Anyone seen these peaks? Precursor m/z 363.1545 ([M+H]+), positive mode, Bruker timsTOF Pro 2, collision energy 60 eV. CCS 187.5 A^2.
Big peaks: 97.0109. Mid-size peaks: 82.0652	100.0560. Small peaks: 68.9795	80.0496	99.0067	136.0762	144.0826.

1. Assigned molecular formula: C19H23FN2O2S
2. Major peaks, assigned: 100.0560 C5H7FN+, 97.0109 C5H5S+, 82.0652 C5H8N+, 80.0496 C5H6N+
3. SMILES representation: c1cc(OC)ccc1N(Cc1cccs1)C(=O)CC1CCNCC1F
